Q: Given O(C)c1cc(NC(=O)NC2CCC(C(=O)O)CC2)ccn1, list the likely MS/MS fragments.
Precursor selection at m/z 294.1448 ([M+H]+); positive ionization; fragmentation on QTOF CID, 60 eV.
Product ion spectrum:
strong (>30%): 82.053 [C4H6N2+] 93.045 [C5H5N2+] 110.048 [C5H6N2O+] 125.071 [C6H9N2O+]
medium (5-30%): 66.034 [C4H4N+] 91.030 [C5H3N2+] 119.024 [C6H3N2O+] 136.027 [C6H4N2O2+] 151.051 [C7H7N2O2+]
weak (<5%): 81.045 [C4H5N2+] 81.070 [C6H9+] 108.032 [C5H4N2O+]
CCS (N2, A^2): 177.2
